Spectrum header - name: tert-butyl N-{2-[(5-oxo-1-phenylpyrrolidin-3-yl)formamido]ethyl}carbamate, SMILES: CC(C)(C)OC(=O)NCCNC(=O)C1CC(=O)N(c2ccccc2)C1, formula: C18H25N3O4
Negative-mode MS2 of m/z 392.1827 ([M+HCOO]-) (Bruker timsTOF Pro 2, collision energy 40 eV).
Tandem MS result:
|m/e|Abundance|ion|
|---|---|---|
|167.0462|100|C7H7N2O3-|
|82.0416|58||
|164.1180|32||
|165.1269|6||
